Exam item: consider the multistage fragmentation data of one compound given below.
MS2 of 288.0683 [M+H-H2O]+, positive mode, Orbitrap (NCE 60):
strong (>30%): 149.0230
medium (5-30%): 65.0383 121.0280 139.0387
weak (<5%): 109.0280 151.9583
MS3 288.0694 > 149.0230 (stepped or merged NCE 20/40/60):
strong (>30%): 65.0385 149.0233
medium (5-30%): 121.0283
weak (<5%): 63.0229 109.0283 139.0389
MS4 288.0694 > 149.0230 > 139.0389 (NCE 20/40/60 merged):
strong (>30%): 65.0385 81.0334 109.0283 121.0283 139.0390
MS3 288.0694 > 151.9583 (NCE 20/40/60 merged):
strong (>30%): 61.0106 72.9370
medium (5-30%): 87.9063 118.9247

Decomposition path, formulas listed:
C15H14NO3S+ -(C7H9NS)-> C8H5O3+
FORMULA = C15H15NO4S
SMILES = CC(O)(CNC(=O)c1ccc2c(c1)OCO2)c1cccs1
